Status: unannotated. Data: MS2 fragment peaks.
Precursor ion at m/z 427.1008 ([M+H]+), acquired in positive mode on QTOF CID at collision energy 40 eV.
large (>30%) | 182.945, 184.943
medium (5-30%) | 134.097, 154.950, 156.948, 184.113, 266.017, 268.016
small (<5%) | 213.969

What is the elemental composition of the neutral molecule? C22H23BrN2O2
Assigned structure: O=C(Nc1ccc2c(c1)CCC2)C1CCN(C(=O)c2ccc(Br)cc2)CC1
Compound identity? 1-(4-bromobenzoyl)-N-(2,3-dihydro-1H-inden-5-yl)piperidine-4-carboxamide
